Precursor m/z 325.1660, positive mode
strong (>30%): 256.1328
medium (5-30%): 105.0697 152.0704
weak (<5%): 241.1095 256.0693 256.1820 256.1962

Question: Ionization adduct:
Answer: [M+H]+
Question: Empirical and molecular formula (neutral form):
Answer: C18H20N4O2
Question: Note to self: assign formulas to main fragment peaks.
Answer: 256.1328 C16H18NO2+, 152.0704 C8H10NO2+, 105.0697 C8H9+
Question: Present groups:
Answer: methoxy; benzene ring
Question: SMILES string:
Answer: C(Cc1ccccc1)Oc1ccc(CNn2cnnc2)cc1OC
Question: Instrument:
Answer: Orbitrap ID-X
Question: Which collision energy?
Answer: NCE 20%
